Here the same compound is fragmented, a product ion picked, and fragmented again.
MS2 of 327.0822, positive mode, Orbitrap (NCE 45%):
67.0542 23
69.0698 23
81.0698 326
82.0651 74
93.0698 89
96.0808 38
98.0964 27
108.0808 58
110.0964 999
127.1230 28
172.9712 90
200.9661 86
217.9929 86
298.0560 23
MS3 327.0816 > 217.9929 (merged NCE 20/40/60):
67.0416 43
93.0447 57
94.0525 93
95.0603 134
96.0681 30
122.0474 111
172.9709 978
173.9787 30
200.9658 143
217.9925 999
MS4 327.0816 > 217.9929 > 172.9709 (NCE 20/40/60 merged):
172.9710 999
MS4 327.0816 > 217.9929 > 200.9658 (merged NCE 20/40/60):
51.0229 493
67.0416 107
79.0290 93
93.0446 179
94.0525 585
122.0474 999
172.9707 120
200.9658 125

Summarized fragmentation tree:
C13H20BrN4O+ -(C7H11N)-> C6H9BrN3O+ -(CH3NO)-> C5H6BrN2+
C13H20BrN4O+ -(C7H11N)-> C6H9BrN3O+ -(H3N)-> C6H6BrN2O+
1. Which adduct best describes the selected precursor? [M+H]+
2. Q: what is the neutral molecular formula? C13H19BrN4O
3. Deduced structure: Cn1ncc(Br)c1CC(=O)NC12CCCC1NCC2
